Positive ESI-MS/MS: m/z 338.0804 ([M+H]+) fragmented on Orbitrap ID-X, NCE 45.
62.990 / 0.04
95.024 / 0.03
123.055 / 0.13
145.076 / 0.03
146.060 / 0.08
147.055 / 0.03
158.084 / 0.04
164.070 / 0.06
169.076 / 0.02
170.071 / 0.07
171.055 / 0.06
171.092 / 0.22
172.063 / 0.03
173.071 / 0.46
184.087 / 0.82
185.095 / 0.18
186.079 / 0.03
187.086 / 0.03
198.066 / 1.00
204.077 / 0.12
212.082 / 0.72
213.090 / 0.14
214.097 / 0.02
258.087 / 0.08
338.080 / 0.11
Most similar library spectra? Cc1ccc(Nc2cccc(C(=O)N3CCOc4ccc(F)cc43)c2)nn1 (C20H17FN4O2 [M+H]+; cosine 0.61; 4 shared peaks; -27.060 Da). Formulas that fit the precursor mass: C17H12ClN5O (+0.3 ppm), C14H15N3O5S (-0.4 ppm), C13H17ClFNO6 (+0.8 ppm); 47 CHNOPSFCl formulas within 5 ppm. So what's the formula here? C14H15N3O5S. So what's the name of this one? 1-[3-(2-methanesulfonylpropanamido)phenyl]-1H-pyrazole-3-carboxylic acid. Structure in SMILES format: CC(C(=O)Nc1cccc(-n2ccc(C(=O)O)n2)c1)S(C)(=O)=O.
